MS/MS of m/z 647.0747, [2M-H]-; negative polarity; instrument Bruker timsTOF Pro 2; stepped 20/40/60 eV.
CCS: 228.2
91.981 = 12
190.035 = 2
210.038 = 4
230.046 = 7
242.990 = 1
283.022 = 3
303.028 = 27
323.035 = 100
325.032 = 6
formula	C11H14F2N2O3S2
precursor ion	C22H27F4N4O6S4-
groups	amide; sulfonamide; thiophene
smiles	CNS(=O)(=O)c1csc(C(=O)N(CC(F)F)C2CC2)c1
